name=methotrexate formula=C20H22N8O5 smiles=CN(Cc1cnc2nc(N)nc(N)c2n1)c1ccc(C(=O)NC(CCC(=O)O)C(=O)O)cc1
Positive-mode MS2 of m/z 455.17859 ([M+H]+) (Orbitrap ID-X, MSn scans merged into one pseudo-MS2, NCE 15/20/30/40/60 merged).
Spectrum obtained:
n | peak_mz | norm. int. | label
1 | 455.17837 | 87 | C20H23N8O5+
2 | 308.12512 | 753 | C15H14N7O+
3 | 177.08831 | 41 | C7H9N6+
4 | 176.08044 | 129 | C7H8N6+
5 | 175.07262 | 1000 | C7H7N6+
6 | 160.06169 | 26 | C7H6N5+
7 | 148.06162 | 109 | C6H6N5+
8 | 134.05982 | 507 | C8H8NO+
9 | 133.05073 | 303 | 
10 | 121.05074 | 60 | 
11 | 106.06496 | 56 | C7H8N+
12 | 106.03986 | 47 | 
13 | 95.04905 | 56 | 
14 | 79.05408 | 87 | C6H7+
15 | 77.03847 | 30 | C6H5+
16 | 65.03849 | 60 | 
